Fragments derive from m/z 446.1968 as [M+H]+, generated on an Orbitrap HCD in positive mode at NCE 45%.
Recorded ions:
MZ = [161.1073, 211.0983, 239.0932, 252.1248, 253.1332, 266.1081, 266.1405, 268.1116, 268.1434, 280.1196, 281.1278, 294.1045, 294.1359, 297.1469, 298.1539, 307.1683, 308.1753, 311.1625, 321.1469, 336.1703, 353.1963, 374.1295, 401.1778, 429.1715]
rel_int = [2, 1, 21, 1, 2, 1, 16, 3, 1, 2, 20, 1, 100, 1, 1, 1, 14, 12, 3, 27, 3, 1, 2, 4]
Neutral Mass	445.1896
Fragments	294.1359 C16H16N5O+; 266.1405 C15H16N5+; 239.0932 C13H11N4O+
Formula	C20H27N7O3S
Class	Piperazines
Groups	amide; aniline nitrogen; sulfonamide; benzene ring; piperazine; pyrimidine
Name	Cerdulatinib
Smiles	CCS(=O)(=O)N1CCN(c2ccc(Nc3ncc(C(N)=O)c(NC4CC4)n3)cc2)CC1
